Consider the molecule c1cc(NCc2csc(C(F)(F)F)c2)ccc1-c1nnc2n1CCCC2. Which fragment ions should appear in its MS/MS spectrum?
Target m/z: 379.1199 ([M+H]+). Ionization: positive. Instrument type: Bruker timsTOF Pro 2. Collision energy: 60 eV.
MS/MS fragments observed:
• 118.0533; 16.5%
• 133.0643; 4.2%
• 159.0800; 4.9%
• 160.0877; 6.6%
• 164.9989; 14.7%
• 172.0779; 25.1%
• 173.0830; 15.2%
• 186.1025; 26.1%
• 187.1111; 61.2%
• 213.1143; 7.6%
• 214.1222; 100.0%
• 283.0524; 6.7%
